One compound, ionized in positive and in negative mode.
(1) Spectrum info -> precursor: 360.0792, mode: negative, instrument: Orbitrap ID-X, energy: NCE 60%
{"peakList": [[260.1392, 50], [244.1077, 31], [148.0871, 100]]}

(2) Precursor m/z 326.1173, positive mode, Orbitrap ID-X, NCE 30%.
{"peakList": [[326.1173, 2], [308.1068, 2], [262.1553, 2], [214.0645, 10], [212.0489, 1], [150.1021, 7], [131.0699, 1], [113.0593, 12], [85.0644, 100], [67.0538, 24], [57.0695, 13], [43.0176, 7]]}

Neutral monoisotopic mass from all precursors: 325.1098 from 360.0792 as [M+Cl]-, 325.1100 from 326.1173 as [M+H]+.
- Give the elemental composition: C14H19N3O4S
- Annotate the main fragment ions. from the [M+Cl]- precursor, 260.1392 C14H18N3O2-
- Enter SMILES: N1(C)c2ccc(NC(=O)C3CCOCC3)cc2N(C)S1(=O)=O
